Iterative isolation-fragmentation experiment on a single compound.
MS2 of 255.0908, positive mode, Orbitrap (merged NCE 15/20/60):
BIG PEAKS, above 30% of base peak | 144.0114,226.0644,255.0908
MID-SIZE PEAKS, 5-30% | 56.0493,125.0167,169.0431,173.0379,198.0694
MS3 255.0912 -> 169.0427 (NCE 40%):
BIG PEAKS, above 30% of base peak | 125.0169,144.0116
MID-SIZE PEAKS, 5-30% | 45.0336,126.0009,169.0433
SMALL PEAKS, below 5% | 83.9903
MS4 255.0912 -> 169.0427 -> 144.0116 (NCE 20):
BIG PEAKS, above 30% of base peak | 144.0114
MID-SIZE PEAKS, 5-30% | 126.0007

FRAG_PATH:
C10H15N4O2S+ -(C3H6N2O)-> C7H9N2OS+
Question: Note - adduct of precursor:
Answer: [M+H]+
Question: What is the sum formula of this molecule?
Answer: C10H14N4O2S
Question: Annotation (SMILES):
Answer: NCCc1nc(C(=O)N2CCNC(=O)C2)cs1
